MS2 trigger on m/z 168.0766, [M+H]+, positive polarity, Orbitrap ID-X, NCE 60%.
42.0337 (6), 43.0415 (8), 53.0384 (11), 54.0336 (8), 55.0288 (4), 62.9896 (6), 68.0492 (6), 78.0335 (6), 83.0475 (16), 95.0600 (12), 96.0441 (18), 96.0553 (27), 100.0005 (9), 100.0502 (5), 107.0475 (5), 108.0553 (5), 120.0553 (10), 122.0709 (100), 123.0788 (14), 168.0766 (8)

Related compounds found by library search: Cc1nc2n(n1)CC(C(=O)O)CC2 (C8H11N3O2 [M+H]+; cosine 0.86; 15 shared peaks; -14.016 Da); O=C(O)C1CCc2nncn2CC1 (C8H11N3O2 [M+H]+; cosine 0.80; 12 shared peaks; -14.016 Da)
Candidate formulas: C7H9N3O2 (-0.9 ppm)
Identify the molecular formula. C7H9N3O2
Peak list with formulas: 123.0788 C6H9N3+; 122.0709 C6H8N3+; 120.0553 C6H6N3+; 108.0553 C5H6N3+; 96.0553 C4H6N3+; 95.0600 C5H7N2+; 83.0475 C3H5N3+; 53.0384 C4H5+
What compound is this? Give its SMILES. O=C(O)C1CCCc2ncnn21
